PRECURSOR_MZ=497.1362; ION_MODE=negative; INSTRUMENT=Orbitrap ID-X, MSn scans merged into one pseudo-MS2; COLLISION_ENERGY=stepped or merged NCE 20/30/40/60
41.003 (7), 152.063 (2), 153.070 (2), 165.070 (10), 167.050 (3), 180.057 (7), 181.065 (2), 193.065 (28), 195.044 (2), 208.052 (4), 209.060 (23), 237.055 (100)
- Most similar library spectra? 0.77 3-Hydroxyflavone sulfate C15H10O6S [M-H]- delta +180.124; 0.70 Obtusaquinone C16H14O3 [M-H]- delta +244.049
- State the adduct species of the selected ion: [M-H]-
- Exact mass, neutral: 498.1427
- Possible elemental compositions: C17H24F6N2O8 (-0.4 ppm), C28H22N2O7 (+1.6 ppm), C22H24F2N2O9 (-3.0 ppm), C19H19ClF4N10 (+3.2 ppm), C17H27F5N2O7S (-4.9 ppm); 223 CHNOPSFCl formulas within 5 ppm
- Molecular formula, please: C28H22N2O7
- PRECURSOR_FORMULA: C28H21N2O7-
- Moieties: carboxylic acid, amide, phenol, benzene ring, indole
- SMILES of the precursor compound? O=C(COc1ccc2c(-c3ccccc3)cc(=O)oc2c1)NC(Cc1c[nH]c2ccc(O)cc12)C(=O)O
- Can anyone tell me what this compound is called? EiM07-29406
